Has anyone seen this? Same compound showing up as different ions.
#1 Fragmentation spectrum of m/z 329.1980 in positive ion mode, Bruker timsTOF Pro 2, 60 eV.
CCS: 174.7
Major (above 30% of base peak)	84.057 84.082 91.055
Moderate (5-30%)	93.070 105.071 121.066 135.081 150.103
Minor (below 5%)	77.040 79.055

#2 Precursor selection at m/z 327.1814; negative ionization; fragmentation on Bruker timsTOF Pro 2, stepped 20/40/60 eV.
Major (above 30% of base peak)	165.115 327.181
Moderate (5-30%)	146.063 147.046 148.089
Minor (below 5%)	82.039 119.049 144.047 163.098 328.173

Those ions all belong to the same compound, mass 328.1907 from 329.1980 as [M+H]+; 328.1887 from 327.1814 as [M-H]-.
1. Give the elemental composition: C18H24N4O2
2. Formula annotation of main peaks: from the [M-H]- precursor, 165.115 C8H13N4-; 148.089 C8H10N3-; 147.046 C9H7O2-; 146.063 C9H8NO-
3. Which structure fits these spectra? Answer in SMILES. COc1ccccc1CCC(=O)N1CCCCC1c1n[nH]c(C)n1
